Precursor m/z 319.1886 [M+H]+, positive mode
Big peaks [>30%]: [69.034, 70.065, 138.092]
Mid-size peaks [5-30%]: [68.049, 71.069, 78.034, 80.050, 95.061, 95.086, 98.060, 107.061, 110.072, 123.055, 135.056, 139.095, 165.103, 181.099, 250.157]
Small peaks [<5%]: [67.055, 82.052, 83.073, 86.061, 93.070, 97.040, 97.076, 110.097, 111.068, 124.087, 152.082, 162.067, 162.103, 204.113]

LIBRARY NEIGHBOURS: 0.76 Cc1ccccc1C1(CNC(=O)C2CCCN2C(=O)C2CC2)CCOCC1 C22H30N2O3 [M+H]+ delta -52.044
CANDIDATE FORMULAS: C15H22N6O2 (+2.8 ppm), C14H27ClN4O2 (-2.9 ppm), C9H24F2N6O4 (-4.4 ppm), C20H24F2O (+5.7 ppm), C10H22F4N6O (+6.9 ppm); 26 CHNOPSFCl formulas within 10 ppm
FORMULA: C15H22N6O2
PRECURSOR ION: C15H23N6O2+
FRAGMENTS: 165.103 C9H13N2O+, 138.092 C8H12NO+, 123.055 C6H7N2O+, 110.072 C5H8N3+, 98.060 C5H8NO+, 95.061 C5H7N2+, 70.065 C4H8N+, 69.034 C4H5O+
RDBE: 8
SMILES: CC(C)c1nc(C2CCCN2C(=O)CCCn2cncn2)no1
INSTRUMENT: Bruker timsTOF Pro 2
COLLISION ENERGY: 60 eV
CCS: 175.4
